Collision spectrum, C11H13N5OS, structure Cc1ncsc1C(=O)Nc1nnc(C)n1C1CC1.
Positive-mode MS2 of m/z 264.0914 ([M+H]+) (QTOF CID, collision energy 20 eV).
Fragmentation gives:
100.023   30
126.002   18
139.099   3
165.078   100
237.081   5
264.092   79
CCS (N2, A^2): 157.8
